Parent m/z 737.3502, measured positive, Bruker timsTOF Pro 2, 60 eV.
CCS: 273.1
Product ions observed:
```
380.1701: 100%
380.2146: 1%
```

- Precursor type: [2M+Na]+
- Which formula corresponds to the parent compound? C18H23N5O3
- Precursor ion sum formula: C36H46N10NaO6+
- Count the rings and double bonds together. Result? 10
